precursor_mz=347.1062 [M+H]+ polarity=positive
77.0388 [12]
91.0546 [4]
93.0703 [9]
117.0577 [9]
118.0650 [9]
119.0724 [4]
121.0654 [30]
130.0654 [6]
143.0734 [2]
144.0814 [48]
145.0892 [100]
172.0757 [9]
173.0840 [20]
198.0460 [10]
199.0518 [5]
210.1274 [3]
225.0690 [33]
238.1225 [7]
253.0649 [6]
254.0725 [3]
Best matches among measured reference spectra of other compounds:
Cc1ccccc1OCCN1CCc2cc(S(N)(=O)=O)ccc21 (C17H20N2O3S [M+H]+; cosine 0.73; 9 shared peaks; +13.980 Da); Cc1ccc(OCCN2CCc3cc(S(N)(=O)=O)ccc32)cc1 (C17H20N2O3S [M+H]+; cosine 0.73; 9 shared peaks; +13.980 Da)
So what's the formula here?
C17H18N2O4S
Connectivity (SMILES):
c1(S(N)(=O)=O)ccc2c(c1)N(C(=O)C(C)Oc1ccccc1)CC2
Which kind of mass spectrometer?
Bruker timsTOF Pro 2
CE:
40 eV
Collision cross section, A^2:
185.9
